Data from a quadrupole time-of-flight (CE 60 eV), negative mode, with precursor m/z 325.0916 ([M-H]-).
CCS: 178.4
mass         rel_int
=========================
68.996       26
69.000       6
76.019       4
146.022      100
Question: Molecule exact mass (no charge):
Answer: 326.0991
Question: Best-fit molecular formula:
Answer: C14H13F3N4O2
Question: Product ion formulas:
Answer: 146.022 C6H3F3N-, 76.019 C5H2N-, 68.996 CF3-
Question: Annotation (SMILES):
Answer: O=C(NCc1cc2n(n1)CCCO2)c1ccc(C(F)(F)F)nc1
Question: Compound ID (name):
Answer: N-({5H,6H,7H-pyrazolo[3,2-b][1,3]oxazin-2-yl}methyl)-6-(trifluoromethyl)pyridine-3-carboxamide
